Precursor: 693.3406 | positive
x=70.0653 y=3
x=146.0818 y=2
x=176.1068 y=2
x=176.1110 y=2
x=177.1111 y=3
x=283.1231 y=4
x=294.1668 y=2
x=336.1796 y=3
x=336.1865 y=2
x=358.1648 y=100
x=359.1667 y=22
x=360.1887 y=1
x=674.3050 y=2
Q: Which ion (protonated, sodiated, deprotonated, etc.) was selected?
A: [2M+Na]+
Q: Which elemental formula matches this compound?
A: C19H21N5O
Q: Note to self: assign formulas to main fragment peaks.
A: 358.1648 C19H21N5NaO+; 70.0653 C4H8N+
Q: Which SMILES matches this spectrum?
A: C1CCN(c2nnnn2-c2ccc(C)cc2)CC(c2ccccc2)O1
Q: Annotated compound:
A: 4-[1-(4-methylphenyl)-1H-1,2,3,4-tetrazol-5-yl]-2-phenyl-1,4-oxazepane
Q: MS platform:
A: Bruker timsTOF Pro 2
Q: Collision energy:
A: stepped 20/40/60 eV
Q: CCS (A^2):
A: 250.2
